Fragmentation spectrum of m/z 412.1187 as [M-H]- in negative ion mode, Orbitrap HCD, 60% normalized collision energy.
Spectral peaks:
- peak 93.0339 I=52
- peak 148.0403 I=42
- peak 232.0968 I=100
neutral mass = 413.1255
formula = C20H20ClN5O3
fragments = 148.0403 C8H6NO2-
groups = amide; benzene ring; pyridine; piperidine; aryl chloride
name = N-[(2H-1,3-BENZODIOXOL-5-YL)METHYL]-1-{8-CHLORO-[1,2,4]TRIAZOLO[4,3-A]PYRIDIN-3-YL}PIPERIDINE-3-CARBOXAMIDE
smiles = C1Oc2ccc(CNC(=O)C3CCCN(c4nnc5c(Cl)cccn45)C3)cc2O1
